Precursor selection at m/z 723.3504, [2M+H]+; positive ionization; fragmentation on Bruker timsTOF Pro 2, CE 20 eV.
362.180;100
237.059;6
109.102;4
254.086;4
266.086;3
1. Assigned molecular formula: C20H27NO3S
2. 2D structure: O=C(NCC1(C2CC2)CCC1)c1ccc(S(=O)(=O)C2CCCC2)cc1
